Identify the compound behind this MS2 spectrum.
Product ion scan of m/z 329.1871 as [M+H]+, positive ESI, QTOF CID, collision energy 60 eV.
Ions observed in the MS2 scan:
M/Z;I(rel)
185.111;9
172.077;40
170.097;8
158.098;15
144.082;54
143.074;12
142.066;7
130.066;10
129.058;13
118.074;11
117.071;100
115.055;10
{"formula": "C19H24N2O3", "groups": "amide; benzene ring; indole; morpholine", "smiles": "CCc1cccc2[nH]c(C(=O)N3CC(C)(C)OC4COCC43)cc12"}
